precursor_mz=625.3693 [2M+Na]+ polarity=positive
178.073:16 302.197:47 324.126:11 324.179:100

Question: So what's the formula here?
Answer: C16H23N5O
Question: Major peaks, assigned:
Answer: 324.179 C16H23N5NaO+, 178.073 C7H8N5O+
Question: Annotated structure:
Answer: CN(C(=O)c1ccc2[nH]nnc2n1)C1CCCC1C(C)(C)C
Question: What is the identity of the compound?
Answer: N-(2-tert-butylcyclopentyl)-N-methyl-1H-[1,2,3]triazolo[4,5-b]pyridine-5-carboxamide
Question: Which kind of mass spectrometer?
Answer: Bruker timsTOF Pro 2
Question: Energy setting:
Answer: 20 eV
Question: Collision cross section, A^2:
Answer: 254.4
